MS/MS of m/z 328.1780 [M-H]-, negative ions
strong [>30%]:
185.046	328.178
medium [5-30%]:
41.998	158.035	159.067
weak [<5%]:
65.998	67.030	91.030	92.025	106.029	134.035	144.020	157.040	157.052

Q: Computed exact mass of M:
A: 329.1852
Q: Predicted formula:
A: C17H23N5O2
Q: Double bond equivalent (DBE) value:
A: 9
Q: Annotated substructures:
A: methoxy, urea, pyridine, piperidine, pyrazole
Q: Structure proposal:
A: COCC1(C)CCN(C(=O)Nc2ccc(-n3cccn3)nc2)CC1
Q: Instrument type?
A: Orbitrap ID-X
Q: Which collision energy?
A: merged NCE 20/45/60
